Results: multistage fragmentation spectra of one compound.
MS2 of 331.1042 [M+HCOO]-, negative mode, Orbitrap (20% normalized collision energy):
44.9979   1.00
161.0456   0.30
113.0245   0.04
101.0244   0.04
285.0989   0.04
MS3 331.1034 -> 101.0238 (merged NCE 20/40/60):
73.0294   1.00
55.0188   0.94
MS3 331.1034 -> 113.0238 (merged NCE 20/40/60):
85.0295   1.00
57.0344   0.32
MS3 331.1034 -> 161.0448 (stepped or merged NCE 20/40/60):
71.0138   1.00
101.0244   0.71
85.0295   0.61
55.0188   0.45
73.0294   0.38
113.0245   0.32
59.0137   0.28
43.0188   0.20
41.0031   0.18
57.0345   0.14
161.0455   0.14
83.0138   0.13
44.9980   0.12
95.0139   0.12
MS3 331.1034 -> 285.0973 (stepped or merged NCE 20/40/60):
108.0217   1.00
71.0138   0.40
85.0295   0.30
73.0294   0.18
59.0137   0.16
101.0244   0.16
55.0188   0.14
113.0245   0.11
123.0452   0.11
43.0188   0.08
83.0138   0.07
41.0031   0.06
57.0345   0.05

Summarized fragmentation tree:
C14H19O9- -(C10H14O6)-> C4H5O3-
C14H19O9- -(C9H14O6)-> C5H5O3-
C14H19O9- -(C8H10O4)-> C6H9O5-
C14H19O9- -(CH2O2)-> C13H17O7-
Formula	C13H18O7
Np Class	Shikimates and Phenylpropanoids > Phenylpropanoids (C6-C3) > Cinnamic acids and derivatives
Smiles	COc1ccc(OC2OC(CO)C(O)C(O)C2O)cc1
Name	Methylarbutin
